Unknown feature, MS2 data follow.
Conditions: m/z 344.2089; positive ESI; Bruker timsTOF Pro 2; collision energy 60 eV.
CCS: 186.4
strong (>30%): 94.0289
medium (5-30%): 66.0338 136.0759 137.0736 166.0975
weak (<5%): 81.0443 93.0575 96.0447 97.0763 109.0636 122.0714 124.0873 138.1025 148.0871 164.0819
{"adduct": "[M+H]+", "neutral_mass": "343.2008", "precursor_ion": "C18H26N5O2+", "fragments": "166.0975 C8H12N3O+; 136.0759 C8H10NO+; 124.0873 C6H10N3+; 122.0714 C6H8N3+; 94.0289 C5H4NO+; 66.0338 C4H4N+", "formula": "C18H25N5O2", "rdbe": "9", "groups": "amide, morpholine, pyrimidine", "smiles": "C1(c2ccnc(N(C)C)n2)CN(C(=O)c2cccn2C(C)C)CCO1"}
